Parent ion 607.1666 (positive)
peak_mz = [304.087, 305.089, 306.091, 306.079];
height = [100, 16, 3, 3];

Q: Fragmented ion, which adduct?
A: [2M+H]+
Q: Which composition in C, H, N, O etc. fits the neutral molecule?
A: C13H13N5O2S
Q: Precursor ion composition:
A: C26H27N10O4S2+
Q: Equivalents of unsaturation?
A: 10
Q: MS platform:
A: Bruker timsTOF Pro 2
Q: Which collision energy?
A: 20 eV
Q: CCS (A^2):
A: 230.3
